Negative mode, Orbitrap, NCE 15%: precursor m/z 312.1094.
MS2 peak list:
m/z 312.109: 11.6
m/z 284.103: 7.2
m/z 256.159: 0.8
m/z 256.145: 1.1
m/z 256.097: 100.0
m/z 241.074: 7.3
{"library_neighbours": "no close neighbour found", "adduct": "[M-H]-", "formula": "C15H15N5O3", "smiles": "CC(C)c1ccc2c(c1)c(O)c(C(=O)c1nn[nH]n1)c(=O)n2C"}
